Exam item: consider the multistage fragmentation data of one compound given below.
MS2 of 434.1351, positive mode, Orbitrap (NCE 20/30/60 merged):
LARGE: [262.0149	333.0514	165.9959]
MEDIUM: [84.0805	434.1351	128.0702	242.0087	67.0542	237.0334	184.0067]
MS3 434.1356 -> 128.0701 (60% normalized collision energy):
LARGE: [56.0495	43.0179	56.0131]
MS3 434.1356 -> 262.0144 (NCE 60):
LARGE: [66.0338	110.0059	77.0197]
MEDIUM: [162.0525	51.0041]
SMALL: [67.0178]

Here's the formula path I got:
C18H23F3N3O4S+ -(C12H13F3N2O2S)-> C6H10NO2+
C18H23F3N3O4S+ -(C8H16N2O2)-> C10H7F3NO2S+
Adduct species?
[M+H]+
Deduce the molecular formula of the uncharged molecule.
C18H22F3N3O4S
Give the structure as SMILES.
CCn1c(=O)c2c(C)c(C(=O)N3CCC(O)CC3)sc2n(CCC(F)(F)F)c1=O
